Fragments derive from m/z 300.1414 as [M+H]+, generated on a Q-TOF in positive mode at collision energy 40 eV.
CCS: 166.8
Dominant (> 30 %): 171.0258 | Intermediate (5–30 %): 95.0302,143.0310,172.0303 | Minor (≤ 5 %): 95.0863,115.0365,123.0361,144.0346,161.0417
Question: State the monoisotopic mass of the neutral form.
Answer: 299.1333
Question: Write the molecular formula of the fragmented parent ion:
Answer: C15H20F2NO3+
Question: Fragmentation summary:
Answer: 171.0258 C8H5F2O2+; 143.0310 C7H5F2O+
Question: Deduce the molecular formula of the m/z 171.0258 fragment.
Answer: C8H5F2O2+
Question: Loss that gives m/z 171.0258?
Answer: C7H15NO
Question: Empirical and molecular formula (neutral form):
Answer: C15H19F2NO3
Question: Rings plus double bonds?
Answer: 6
Question: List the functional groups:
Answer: amide; alcohol; benzene ring; piperidine
Question: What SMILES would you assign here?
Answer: CC1CC(CO)CCN1C(=O)c1cccc(OC(F)F)c1
